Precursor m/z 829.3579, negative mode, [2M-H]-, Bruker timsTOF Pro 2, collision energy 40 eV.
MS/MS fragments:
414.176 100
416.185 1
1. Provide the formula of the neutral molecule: C21H23F2N5O2
